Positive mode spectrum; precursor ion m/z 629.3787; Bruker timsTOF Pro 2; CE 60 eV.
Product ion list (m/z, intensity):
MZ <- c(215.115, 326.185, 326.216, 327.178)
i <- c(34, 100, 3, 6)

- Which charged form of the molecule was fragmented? [2M+Na]+
- What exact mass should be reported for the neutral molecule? 303.1947
- Formula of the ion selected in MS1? C34H50N6NaO4+
- Predicted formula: C17H25N3O2
- Unsaturation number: 7
- Which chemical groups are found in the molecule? amide, secondary amine, benzene ring, piperidine
- Predicted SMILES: CCN(Cc1cccc(NC(=O)C2CCCCN2)c1)C(C)=O
- Can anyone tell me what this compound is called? (2S)-N-{3-[(N-ethylacetamido)methyl]phenyl}piperidine-2-carboxamide
